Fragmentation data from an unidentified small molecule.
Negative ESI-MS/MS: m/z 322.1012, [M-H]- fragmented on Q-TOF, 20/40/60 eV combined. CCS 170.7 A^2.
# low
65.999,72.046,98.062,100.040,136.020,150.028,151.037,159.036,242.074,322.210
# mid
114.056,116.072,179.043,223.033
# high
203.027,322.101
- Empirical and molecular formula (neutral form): C15H15F2N3O3
- Please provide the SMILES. CC(=O)NCC(C)OC(=O)c1c[nH]nc1-c1c(F)cccc1F
- Compound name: 1-acetamidopropan-2-yl 3-(2,6-difluorophenyl)-1H-pyrazole-4-carboxylate
